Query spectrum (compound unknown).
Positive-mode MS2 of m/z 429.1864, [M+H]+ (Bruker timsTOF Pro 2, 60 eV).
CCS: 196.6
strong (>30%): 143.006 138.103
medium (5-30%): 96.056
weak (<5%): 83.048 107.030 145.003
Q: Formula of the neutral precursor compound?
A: C23H26ClFN4O
Q: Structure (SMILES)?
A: CC(NCc1ccc(OCc2c(F)cccc2Cl)cc1)c1nnc2n1CCCCC2
